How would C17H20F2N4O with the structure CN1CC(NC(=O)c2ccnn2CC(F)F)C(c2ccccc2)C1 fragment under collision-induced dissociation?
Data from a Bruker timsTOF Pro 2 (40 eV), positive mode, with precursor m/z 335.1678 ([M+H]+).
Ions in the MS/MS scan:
91.0547  13.1 [C7H7+] | 117.0708  23.7 | 129.0707  23.9 | 139.0311  37.7 [C6H4FN2O+] | 158.0972  18.1 | 159.0374  100.0 [C6H5F2N2O+] | 160.1132  77.6 | 335.1685  11.0 [C17H21F2N4O+]
Collision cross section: 176.3
